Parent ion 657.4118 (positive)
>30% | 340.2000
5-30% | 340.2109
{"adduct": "[2M+Na]+", "formula": "C18H27N3O2", "precursor_ion": "C36H54N6NaO4+", "instrument": "Bruker timsTOF Pro 2", "collision_energy": "40 eV", "ccs": "253.2"}
